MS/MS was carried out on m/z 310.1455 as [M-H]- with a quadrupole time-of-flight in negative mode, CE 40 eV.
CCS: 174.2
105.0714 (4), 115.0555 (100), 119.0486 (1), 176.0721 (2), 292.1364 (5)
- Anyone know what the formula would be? C19H21NO3
- Note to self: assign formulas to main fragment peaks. 292.1364 C19H18NO2-; 115.0555 C9H7-; 105.0714 C8H9-
- Determine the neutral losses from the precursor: H2O (water) to 292.1364
- Proposed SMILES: O=C(NCCCc1ccc(O)cc1)C1(O)Cc2ccccc2C1
- Name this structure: 2-hydroxy-N-[3-(4-hydroxyphenyl)propyl]-2,3-dihydro-1H-indene-2-carboxamide
